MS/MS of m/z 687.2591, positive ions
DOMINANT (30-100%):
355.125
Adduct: [2M+Na]+
Formula: C15H19F3N2O3
Precursor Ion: C30H38F6N4NaO6+
Rdbe: 6
Instrument: Bruker timsTOF Pro 2
Collision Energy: 20 eV
Ccs: 249.9
